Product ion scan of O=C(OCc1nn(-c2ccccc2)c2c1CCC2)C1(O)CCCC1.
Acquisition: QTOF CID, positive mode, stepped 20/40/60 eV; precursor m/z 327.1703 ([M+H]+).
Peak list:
77.039, 6 <C6H5+>;
104.050, 3 <C7H6N+>;
117.058, 5;
130.066, 3;
156.081, 9;
157.088, 4;
170.095, 3;
197.109, 100 <C13H13N2+>
